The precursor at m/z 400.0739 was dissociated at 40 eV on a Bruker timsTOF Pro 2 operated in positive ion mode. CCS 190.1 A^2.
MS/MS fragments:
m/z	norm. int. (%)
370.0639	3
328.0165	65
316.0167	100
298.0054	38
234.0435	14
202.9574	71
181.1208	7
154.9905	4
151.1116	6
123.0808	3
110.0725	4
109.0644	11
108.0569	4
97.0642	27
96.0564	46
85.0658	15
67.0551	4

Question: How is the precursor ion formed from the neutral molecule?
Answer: [M+H]+
Question: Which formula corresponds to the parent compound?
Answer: C16H18ClN3O5S
Question: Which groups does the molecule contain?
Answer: carboxylic acid, aniline nitrogen, sulfonamide, benzene ring, pyrazole, aryl chloride
Question: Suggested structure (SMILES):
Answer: C1CC(n2ncc(NS(=O)(=O)c3ccc(C(=O)O)c(Cl)c3)c2C)CCO1
Question: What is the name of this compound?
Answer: 2-chloro-4-{[5-methyl-1-(oxan-4-yl)-1H-pyrazol-4-yl]sulfamoyl}benzoic acid
